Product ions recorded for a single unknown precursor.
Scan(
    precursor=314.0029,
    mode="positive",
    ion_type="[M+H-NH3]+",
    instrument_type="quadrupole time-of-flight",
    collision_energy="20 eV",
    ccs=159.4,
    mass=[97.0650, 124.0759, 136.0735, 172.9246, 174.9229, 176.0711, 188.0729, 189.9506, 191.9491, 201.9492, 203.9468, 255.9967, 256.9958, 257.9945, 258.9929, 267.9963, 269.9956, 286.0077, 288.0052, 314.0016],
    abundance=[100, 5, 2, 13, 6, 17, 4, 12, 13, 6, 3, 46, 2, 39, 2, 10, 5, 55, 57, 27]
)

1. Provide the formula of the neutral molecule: C12H15BrN2O4
2. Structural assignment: NC(=O)C1(CNC(=O)c2ccc(Br)o2)CCOCC1
